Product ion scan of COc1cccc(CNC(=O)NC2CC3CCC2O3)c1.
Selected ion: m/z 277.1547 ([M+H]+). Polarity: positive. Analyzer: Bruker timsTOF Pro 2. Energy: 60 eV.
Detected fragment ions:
HIGH at m/z 77.0394; 91.0546; 121.0657.
MID at m/z 78.0472; 79.0547; 106.0427.
Ion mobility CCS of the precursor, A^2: 164.6
